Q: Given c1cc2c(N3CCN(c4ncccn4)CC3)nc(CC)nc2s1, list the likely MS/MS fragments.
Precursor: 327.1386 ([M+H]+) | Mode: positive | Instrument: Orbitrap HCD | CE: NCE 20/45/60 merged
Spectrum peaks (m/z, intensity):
abundant [> 30 %]: 148.0867, 206.0747, 327.1385. less abundant [5–30 %]: 97.0394, 122.0710, 133.0633, 163.0324, 179.0638. low abundance [≤ 5 %]: 106.0398, 125.0167, 151.0323.
